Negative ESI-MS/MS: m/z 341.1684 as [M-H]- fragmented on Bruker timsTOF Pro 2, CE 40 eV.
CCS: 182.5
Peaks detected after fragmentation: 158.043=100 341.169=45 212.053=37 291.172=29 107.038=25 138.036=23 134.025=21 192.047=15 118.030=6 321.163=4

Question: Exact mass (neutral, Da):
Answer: 342.1755
Question: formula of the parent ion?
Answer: C17H23F2N2O3-
Question: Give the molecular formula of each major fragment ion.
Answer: 291.172 C16H23N2O3-, 212.053 C10H8F2NO2-, 192.047 C10H7FNO2-, 158.043 C7H6F2NO-, 138.036 C7H5FNO-, 134.025 C7H4NO2-, 118.030 C7H4NO-, 107.038 C6H5NO-
Question: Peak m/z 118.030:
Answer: C7H4NO-
Question: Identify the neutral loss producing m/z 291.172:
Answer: CF2
Question: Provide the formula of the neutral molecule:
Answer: C17H24F2N2O3
Question: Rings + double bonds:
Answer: 6
Question: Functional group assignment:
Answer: amide, alcohol, tertiary amine, benzene ring, piperidine
Question: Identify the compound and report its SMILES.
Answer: CC(C(=O)Nc1ccc(OC(F)F)cc1)N1CCCC(CCO)C1
